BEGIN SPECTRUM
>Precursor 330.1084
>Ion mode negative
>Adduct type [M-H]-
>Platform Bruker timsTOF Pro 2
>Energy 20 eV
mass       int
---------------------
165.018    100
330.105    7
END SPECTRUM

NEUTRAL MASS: 331.1155
FORMULA: C17H18FN3OS
FRAGMENTS: 165.018 C9H6FS-
SMILES: Cc1c(C(=O)NCCCn2ccnc2C)sc2cccc(F)c12
NAME: 4-fluoro-3-methyl-N-[3-(2-methyl-1H-imidazol-1-yl)propyl]-1-benzothiophene-2-carboxamide
